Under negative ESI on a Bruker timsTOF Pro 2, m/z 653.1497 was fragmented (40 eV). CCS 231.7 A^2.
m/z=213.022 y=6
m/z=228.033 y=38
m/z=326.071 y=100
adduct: [2M-H]-
formula: C14H17NO6S
fragments: 326.071 C14H16NO6S-, 228.033 C9H10NO4S-, 213.022 C9H9O4S-
smiles: O=C(O)C1CC(NS(=O)(=O)c2ccc3c(c2)OCCCO3)C1
